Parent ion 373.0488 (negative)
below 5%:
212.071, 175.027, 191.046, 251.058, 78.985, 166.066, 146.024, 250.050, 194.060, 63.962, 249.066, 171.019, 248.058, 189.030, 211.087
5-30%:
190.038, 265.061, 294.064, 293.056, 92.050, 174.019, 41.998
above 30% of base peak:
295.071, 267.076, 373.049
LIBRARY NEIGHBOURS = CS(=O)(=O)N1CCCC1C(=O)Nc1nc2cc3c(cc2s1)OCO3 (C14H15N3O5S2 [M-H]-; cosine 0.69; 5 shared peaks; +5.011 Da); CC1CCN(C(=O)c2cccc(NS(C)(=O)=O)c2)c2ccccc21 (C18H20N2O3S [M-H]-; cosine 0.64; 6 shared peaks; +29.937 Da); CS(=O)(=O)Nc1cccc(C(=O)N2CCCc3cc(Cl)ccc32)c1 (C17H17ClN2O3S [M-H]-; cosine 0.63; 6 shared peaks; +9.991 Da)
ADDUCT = [M-H]-
CANDIDATE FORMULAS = C16H9F3N6S (-0.2 ppm), C13H7F5N6O2 (+2.7 ppm), C17H14N2O6S (-3.2 ppm), C10H19F4O6PS (-4.1 ppm); 96 CHNOPSFCl formulas within 5 ppm
FORMULA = C17H14N2O6S
DIAGNOSTIC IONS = 41.998 = cyanate
NAME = Iguratimod
SMILES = CS(=O)(=O)Nc1cc2occ(NC=O)c(=O)c2cc1Oc1ccccc1
INSTRUMENT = Orbitrap ID-X, MSn scans merged into one pseudo-MS2
COLLISION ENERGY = NCE 20/30/40/60 merged
